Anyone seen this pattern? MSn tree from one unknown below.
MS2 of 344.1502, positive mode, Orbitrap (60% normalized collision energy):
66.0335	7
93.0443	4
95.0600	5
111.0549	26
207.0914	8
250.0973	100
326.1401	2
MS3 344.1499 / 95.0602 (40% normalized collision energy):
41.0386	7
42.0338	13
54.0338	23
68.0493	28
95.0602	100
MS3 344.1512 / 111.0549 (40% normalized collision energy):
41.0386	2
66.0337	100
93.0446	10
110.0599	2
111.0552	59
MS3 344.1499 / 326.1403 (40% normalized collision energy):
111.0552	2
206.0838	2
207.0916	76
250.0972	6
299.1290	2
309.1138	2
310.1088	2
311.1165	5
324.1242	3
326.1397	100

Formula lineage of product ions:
C20H18N5O+, minus C15H11N3O gives C5H7N2+
C20H18N5O+, minus H2O gives C20H16N5+
{"adduct": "[M+H]+", "formula": "C20H17N5O", "smiles": "Cc1cncc(C(=O)Nc2cccc(-c3cn4cccc(C)c4n3)c2)n1"}
